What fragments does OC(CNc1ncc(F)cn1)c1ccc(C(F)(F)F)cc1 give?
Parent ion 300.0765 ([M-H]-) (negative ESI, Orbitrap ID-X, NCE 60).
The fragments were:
> 155.0307 : 100
> 145.0264 : 42 C7H4F3-
> 154.0417 : 12 C6H5FN3O-
> 112.0312 : 10 C4H3FN3-
> 41.9981 : 9
> 175.0372 : 6 C8H6F3O-
